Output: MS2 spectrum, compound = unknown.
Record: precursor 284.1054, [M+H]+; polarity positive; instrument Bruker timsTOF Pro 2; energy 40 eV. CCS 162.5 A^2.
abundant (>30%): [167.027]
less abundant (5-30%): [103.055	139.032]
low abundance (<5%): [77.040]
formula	C14H18ClNO3
smiles	Cc1cc(C(=O)NC(C)C(C)C(=O)O)c(Cl)cc1C
